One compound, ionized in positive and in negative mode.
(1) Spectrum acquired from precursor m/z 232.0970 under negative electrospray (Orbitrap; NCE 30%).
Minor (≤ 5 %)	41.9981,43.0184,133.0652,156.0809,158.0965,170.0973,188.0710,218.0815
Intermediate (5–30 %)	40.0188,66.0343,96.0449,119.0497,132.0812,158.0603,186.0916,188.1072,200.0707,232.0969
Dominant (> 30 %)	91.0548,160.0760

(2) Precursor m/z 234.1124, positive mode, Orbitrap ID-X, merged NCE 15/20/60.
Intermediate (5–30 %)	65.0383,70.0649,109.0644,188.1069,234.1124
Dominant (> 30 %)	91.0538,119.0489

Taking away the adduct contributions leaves 233.1043 from 232.0970 as [M-H]-, 233.1051 from 234.1124 as [M+H]+.
What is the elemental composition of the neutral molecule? C13H15NO3
Fragmentation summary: from the [M-H]- precursor, 186.0916 C12H12NO-; 160.0760 C10H10NO-; 158.0603 C10H8NO-; 119.0497 C8H7O-; 91.0548 C7H7-
Which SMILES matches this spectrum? Cc1cccc(C(=O)N2CCCC2C(=O)O)c1
Compound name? (2R)-1-(3-methylbenzoyl)pyrrolidine-2-carboxylic acid
